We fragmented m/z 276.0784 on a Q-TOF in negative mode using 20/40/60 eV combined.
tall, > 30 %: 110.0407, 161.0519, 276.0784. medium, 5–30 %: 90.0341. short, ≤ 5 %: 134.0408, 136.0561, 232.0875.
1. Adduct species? [M-H]-
2. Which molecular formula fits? C13H12FN3O3
3. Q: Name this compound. (2S)-2-{[1-(3-fluorophenyl)-1H-pyrazol-3-yl]formamido}propanoic acid
4. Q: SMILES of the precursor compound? CC(NC(=O)c1ccn(-c2cccc(F)c2)n1)C(=O)O
